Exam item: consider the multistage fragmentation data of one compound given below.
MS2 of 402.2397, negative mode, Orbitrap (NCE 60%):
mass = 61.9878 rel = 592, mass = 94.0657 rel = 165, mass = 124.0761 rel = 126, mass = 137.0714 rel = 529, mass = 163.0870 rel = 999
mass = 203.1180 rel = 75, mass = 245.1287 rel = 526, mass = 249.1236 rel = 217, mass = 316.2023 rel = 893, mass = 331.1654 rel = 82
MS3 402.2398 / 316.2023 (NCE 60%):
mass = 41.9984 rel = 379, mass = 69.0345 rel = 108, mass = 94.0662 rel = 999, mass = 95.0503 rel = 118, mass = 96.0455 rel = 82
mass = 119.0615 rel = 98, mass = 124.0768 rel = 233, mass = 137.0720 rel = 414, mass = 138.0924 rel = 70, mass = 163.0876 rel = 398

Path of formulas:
C22H32N3O4-, minus C4H6O2 gives C18H26N3O2-
ADDUCT: [M-H]-
FORMULA: C22H33N3O4
NAME: PROPAN-2-YL 2,4-DIMETHYL-5-{4-[2-OXO-2-(PYRROLIDIN-1-YL)ETHYL]PIPERIDINE-1-CARBONYL}-1H-PYRROLE-3-CARBOXYLATE
SMILES: Cc1[nH]c(C(=O)N2CCC(CC(=O)N3CCCC3)CC2)c(C)c1C(=O)OC(C)C
